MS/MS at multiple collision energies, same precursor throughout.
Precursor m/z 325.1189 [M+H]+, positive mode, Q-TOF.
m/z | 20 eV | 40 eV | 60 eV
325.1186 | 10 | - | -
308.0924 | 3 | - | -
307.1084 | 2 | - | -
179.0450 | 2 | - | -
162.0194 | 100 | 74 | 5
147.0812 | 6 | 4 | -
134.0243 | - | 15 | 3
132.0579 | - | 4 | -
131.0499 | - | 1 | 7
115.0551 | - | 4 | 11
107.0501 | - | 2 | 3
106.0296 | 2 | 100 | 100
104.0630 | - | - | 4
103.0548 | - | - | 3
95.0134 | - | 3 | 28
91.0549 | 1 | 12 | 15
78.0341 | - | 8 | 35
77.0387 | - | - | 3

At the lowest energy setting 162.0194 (C8H4NO3+) is the base peak; at the highest, 106.0296 (C6H4NO+) is.
- Main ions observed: 162.0194 C8H4NO3+; 134.0243 C7H4NO2+; 115.0551 C9H7+; 106.0296 C6H4NO+; 91.0549 C7H7+
- Formula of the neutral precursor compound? C18H16N2O4
- SMILES: COc1cccc(C2(NC(=O)c3ncoc3-c3ccco3)CC2)c1
